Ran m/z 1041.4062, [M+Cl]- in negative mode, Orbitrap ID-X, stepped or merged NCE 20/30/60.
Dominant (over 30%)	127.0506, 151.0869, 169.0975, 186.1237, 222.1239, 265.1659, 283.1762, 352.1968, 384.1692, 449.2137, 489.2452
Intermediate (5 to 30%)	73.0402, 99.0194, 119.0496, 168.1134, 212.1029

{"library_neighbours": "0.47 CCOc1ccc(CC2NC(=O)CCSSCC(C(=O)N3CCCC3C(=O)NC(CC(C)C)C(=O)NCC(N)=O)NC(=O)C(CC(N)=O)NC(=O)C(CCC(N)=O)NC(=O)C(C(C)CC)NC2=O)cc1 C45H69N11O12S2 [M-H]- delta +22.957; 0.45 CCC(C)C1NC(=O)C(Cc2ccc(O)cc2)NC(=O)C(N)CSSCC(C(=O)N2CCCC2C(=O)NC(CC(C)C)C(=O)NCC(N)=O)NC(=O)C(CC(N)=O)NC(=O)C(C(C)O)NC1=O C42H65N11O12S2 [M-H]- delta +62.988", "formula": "C43H66N12O12S2", "np_class": "Amino acids and Peptides / Oligopeptides", "groups": "amide; lactam; phenol; primary amine; benzene ring; pyrrolidine", "smiles": "CCC(C)C1NC(=O)C(Cc2ccc(O)cc2)NC(=O)C(N)CSSCC(C(=O)N2CCCC2C(=O)NC(CC(C)C)C(=O)NCC(N)=O)NC(=O)C(CC(N)=O)NC(=O)C(CCC(N)=O)NC1=O", "name": "oxystin"}
